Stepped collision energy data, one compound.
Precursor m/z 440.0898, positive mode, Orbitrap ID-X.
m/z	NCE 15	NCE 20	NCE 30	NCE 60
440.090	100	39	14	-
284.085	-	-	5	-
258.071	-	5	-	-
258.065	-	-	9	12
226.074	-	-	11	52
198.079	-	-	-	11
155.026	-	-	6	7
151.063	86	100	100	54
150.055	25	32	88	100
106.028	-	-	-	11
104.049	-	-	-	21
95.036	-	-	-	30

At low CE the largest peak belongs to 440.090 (C21H18N3O6S+); by high CE, 150.055 (C8H8NO2+) is largest.
How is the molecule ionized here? [M+H]+
Interpreted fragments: 151.063 C8H9NO2+; 150.055 C8H8NO2+; 106.028 C6H4NO+; 104.049 C7H6N+; 95.036 C5H5NO+
Which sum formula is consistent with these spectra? C21H17N3O6S
Q: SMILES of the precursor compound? n1cccc2c1N(C)C(=O)c1cc(S(=O)(=O)Nc3ccc4c(c3)OCCO4)ccc1O2
